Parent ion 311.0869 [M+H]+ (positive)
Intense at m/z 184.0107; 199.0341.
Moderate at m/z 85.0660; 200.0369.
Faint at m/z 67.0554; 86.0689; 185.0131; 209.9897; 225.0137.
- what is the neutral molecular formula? C14H15FN2O3S
- Annotation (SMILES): n1c(NC(=O)C2CCCCO2)sc2cc(F)cc(OC)c12
- MS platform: Bruker timsTOF Pro 2
- Which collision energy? 40 eV
- CCS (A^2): 170.0
